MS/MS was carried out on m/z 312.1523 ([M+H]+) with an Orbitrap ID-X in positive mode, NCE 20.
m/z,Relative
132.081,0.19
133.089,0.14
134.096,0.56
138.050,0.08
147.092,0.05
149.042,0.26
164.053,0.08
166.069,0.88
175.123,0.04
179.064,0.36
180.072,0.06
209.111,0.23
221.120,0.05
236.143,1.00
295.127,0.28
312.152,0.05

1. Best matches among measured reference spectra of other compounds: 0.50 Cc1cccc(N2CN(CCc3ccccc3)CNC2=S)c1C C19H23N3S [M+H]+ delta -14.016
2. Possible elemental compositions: C16H23FNO2P (-0.1 ppm), C17H23ClFNO (-0.6 ppm), C18H21N3S (-1.9 ppm), C20H22ClN (+3.0 ppm); 13 CHNOPSFCl formulas within 5 ppm
3. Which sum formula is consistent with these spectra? C18H21N3S
4. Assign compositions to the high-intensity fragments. 295.127 C18H19N2S+, 236.143 C17H18N+, 179.064 C9H11N2S+, 166.069 C9H12NS+, 134.096 C9H12N+
5. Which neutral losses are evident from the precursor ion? H3N (ammonia) to 295.127
6. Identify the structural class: Xylenes
7. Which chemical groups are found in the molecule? aniline nitrogen, benzene ring
8. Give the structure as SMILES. CCC1(c2ccccc2)NC(=S)N(c2ccc(C)c(C)c2)N1
